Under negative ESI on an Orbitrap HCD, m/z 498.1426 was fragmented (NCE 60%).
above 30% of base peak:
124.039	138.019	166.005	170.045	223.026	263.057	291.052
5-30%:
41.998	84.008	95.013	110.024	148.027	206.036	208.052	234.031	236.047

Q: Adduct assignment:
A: [M+HCOO]-
Q: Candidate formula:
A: C24H24ClN3O4
Q: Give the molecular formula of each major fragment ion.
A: 291.052 C14H12ClN2O3-; 170.045 C7H8NO4-; 166.005 C8H5ClNO-; 124.039 C6H6NO2-; 110.024 C5H4NO2-; 95.013 C5H3O2-; 84.008 C3H2NO2-; 41.998 CNO-
Q: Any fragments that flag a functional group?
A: 41.998 = cyanate
Q: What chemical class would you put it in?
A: Hybrid peptides
Q: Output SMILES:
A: COC(=O)C(Cc1c[nH]c2ccccc12)NC(=O)C1CC(=O)N(Cc2ccc(Cl)cc2)C1
